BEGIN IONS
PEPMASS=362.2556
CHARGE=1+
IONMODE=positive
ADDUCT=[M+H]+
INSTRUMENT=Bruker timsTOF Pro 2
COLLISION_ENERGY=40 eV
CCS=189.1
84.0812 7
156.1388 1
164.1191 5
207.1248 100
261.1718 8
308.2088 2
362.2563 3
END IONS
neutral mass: 361.2478
candidate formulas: C19H31N5O2 (+1.5 ppm), C14H32ClN9 (+3.9 ppm), C14H31F4N5O (+5.1 ppm), C16H35N5O2S (-7.8 ppm); 14 CHNOPSFCl formulas within 10 ppm
formula: C19H31N5O2
fragments: 261.1718 C14H21N4O+, 207.1248 C10H15N4O+, 164.1191 C9H14N3+, 84.0812 C5H10N+
groups: urea; piperidine
smiles: CC(C)c1nnc2n1CC(NC(=O)N1CCCC(OC3CCC3)C1)CC2
